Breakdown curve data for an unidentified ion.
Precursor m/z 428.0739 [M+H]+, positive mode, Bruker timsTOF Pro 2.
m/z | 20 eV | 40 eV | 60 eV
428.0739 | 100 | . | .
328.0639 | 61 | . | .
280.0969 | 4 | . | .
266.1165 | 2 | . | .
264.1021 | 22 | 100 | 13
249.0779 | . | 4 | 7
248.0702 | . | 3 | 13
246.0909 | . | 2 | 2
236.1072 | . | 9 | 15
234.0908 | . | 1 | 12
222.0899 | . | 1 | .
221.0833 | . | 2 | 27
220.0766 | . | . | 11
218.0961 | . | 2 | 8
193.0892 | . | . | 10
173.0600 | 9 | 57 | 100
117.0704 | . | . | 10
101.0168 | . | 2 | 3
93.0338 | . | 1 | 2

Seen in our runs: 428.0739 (C20H18N3O4S2+) tops the low-energy scan, 173.0600 (C11H9O2+) tops the high-energy scan.
fragments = 328.0639 C17H14NO4S+; 264.1021 C17H14NO2+; 236.1072 C16H14NO+; 220.0766 C15H10NO+; 173.0600 C11H9O2+
formula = C20H17N3O4S2
smiles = Cc1ccc2oc(C(=O)Nc3ccc(S(=O)(=O)Nc4nccs4)cc3)c(C)c2c1
